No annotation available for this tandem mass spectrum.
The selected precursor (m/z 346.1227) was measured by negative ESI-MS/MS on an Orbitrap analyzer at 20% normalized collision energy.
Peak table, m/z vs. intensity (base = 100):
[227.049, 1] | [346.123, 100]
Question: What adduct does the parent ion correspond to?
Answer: [M-H]-
Question: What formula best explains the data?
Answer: C17H21N3O3S
Question: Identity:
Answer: 2-ETHYL-N-(2-ETHYLPHENYL)-1-OXO-1H,2H,3H,4H-PYRROLO[1,2-A]PYRAZINE-7-SULFONAMIDE
Question: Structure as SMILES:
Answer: CCc1ccccc1NS(=O)(=O)c1cc2n(c1)CCN(CC)C2=O
